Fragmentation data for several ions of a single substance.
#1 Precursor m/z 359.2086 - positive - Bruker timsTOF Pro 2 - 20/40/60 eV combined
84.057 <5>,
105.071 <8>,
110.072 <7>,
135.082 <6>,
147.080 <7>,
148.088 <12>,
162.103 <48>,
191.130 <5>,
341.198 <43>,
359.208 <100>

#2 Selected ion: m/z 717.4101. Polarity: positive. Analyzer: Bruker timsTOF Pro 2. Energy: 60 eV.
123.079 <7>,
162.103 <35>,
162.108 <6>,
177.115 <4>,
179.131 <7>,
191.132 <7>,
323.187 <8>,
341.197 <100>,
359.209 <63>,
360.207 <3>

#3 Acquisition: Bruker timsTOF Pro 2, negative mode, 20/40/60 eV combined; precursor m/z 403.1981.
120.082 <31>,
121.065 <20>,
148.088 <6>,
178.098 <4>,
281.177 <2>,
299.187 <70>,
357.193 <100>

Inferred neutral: 358.2013 from 359.2086 as [M+H]+, 358.2014 from 717.4101 as [2M+H]+, 358.1999 from 403.1981 as [M+HCOO]-
{"formula": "C19H26N4O3", "fragments": "from the [M+H]+ precursor, 341.198 C19H25N4O2+; 162.103 C9H12N3+; 148.088 C8H10N3+; 147.080 C10H11O+; 105.071 C8H9+", "smiles": "C1(O)CC(c2nncn2C)CC1CNC(=O)COc1cc(C)cc(C)c1"}
